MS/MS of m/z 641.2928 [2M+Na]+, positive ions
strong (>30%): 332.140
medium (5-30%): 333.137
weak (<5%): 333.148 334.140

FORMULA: C15H23N3O2S
INSTRUMENT: Bruker timsTOF Pro 2
COLLISION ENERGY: 20 eV
CCS: 248.9
